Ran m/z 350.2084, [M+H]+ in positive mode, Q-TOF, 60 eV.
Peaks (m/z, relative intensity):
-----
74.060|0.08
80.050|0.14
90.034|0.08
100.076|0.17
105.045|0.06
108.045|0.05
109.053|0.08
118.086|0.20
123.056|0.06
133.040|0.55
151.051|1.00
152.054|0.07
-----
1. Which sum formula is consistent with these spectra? C18H27N3O4
2. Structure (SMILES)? O=C(NCc1ccnc(OC2CCCCC2)c1)N1CCOC(CO)C1
